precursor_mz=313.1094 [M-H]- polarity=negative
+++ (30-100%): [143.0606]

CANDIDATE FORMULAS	C19H14N4O (-0.3 ppm), C9H12F2N10O (+1.0 ppm), C16H20F2O2S (+4.7 ppm); 25 CHNOPSFCl formulas within 5 ppm
FORMULA	C19H14N4O
CLASS	Quinolines and derivatives
SMILES	O=C(Nc1ccc2ncccc2c1)Nc1ccc2ncccc2c1
NAME	1,3-Di-6-quinolylurea
INSTRUMENT	Orbitrap ID-X
COLLISION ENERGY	NCE 20
